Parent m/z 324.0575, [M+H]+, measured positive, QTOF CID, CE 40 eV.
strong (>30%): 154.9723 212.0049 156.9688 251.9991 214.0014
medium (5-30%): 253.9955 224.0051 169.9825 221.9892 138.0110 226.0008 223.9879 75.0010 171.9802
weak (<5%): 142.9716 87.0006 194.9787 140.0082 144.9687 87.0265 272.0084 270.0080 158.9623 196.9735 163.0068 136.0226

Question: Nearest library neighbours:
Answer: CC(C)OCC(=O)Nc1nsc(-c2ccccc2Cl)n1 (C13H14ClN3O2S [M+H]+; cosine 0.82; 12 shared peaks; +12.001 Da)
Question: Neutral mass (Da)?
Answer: 323.0495
Question: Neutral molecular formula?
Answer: C14H14ClN3O2S
Question: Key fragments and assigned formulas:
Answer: 251.9991 C10H7ClN3OS+; 224.0051 C9H7ClN3S+; 221.9892 C9H5ClN3S+; 212.0049 C8H7ClN3S+; 87.0006 C2H3N2S+
Question: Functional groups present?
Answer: amide; benzene ring; aryl chloride
Question: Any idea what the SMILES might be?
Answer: O=C(COCC1CC1)Nc1nsc(-c2ccccc2Cl)n1
